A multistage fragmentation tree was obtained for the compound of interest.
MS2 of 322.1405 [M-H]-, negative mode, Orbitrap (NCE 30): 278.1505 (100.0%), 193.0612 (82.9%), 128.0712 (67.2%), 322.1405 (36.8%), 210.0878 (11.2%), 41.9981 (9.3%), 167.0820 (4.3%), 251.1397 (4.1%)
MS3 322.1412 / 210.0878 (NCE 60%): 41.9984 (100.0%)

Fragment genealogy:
C15H20N3O5-, minus C6H8O2 gives C9H12N3O3-
Formula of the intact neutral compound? C15H21N3O5. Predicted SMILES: C1CC(C)(C(=O)O)CN1C(=O)C1CCC2(CC1)NC(=O)NC2=O.
